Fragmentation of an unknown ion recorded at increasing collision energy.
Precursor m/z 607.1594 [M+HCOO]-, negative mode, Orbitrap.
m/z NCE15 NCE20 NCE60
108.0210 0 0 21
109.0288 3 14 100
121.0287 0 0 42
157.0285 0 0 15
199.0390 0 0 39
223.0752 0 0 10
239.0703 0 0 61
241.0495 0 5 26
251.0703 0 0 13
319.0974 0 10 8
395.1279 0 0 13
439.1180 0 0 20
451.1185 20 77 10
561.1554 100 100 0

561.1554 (C34H25O8-) rules the low-energy spectrum, and 109.0288 (C6H5O2-) rules the high-energy one.
Formula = C34H26O8
Smiles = CC1=CC2c3c(O)cc(-c4cc5ccc(O)cc5o4)cc3OC3(c4ccc(O)cc4O)Oc4cc(O)ccc4C(C1)C23
Name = Albanol A
Main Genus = Morus
